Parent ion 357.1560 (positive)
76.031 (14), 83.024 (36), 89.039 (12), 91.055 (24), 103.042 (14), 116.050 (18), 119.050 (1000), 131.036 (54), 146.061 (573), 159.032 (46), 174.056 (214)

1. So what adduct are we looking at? [M+H]+
2. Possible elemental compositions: C10H22ClFN8O3 (-0.1 ppm), C18H20N4O4 (+0.8 ppm), C20H27Cl2F (+3.8 ppm), C17H31Cl2FS (-5.7 ppm); 70 CHNOPSFCl formulas within 10 ppm
3. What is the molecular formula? C18H20N4O4
4. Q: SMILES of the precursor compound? COc1ccc2[nH]c(C(=O)N3CC(C)OC(c4nc(C)no4)C3)cc2c1
5. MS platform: Bruker timsTOF Pro 2
6. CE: 60 eV
7. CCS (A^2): 186.4
